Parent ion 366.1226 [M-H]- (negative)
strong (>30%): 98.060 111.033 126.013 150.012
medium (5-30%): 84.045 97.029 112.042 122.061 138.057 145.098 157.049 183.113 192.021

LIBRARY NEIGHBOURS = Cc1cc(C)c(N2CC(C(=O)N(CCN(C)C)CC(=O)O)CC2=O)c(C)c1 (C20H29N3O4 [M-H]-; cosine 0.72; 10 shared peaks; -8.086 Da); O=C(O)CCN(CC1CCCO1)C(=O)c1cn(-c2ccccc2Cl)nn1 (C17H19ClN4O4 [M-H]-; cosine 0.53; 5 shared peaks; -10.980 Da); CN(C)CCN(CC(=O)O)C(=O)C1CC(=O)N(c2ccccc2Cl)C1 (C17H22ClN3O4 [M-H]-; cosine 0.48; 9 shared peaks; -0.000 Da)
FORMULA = C17H22ClN3O4
FRAGMENTS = 150.012 C8H5ClN-; 126.013 C6H5ClN-; 98.060 C5H8NO-
GROUPS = carboxylic acid, amide, lactam, tertiary amine, benzene ring, aryl chloride
SMILES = CN(C)CCN(CC(=O)O)C(=O)C1CC(=O)N(c2ccc(Cl)cc2)C1
INSTRUMENT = Bruker timsTOF Pro 2
COLLISION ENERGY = 60 eV
CCS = 193.5
